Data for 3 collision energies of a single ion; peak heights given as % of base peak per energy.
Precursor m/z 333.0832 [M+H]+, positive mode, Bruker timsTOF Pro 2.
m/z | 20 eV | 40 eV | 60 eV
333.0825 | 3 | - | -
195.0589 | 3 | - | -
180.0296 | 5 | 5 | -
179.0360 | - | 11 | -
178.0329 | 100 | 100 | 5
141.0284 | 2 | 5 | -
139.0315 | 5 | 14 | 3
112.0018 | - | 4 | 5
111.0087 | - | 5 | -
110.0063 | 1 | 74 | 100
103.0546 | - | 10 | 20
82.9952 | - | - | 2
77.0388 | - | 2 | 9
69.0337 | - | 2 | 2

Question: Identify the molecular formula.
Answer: C17H17ClN2OS
Question: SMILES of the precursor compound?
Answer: Cc1oc(-c2cccs2)nc1CNC(C)c1ccccc1Cl
